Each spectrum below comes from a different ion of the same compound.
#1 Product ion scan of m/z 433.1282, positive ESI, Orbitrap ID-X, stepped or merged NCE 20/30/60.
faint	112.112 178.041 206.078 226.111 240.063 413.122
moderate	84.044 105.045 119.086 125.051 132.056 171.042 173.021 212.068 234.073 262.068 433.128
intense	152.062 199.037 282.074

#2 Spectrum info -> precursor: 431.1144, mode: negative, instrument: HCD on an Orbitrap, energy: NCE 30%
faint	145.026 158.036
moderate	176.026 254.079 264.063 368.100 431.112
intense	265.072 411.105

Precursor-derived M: 432.1209 from 433.1282 as [M+H]+, 432.1217 from 431.1144 as [M-H]-.
Q: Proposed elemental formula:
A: C21H16F4N4O2
Q: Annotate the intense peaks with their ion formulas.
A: from the [M-H]- precursor, 368.100 C20H13F3N3O-, 158.036 C8H4N3O-
Q: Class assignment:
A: Benzene and substituted derivatives / Trifluoromethylbenzenes
Q: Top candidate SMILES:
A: Fc1cc2[nH]ncc2cc1NC(=O)C1=C(C)NC(=O)CC1c1ccc(C(F)(F)F)cc1
